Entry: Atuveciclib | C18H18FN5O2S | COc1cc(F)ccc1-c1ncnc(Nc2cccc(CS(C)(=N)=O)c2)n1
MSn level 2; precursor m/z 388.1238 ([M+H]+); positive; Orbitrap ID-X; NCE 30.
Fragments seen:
133.076 15
145.076 9
150.059 2
152.051 2
168.046 2
172.087 4
177.046 12
282.105 6
292.113 3
309.115 96 C17H14FN4O+
310.123 100 C17H15FN4O+
324.126 3
